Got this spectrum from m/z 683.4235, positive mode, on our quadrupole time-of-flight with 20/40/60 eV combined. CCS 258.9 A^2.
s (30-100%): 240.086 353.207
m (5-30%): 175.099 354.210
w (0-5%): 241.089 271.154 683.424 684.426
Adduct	[2M+Na]+
Formula	C17H26N6O
Smiles	Cn1ccnc1C(NC(=O)N1CCCC(C)(C)C1)c1nccn1C
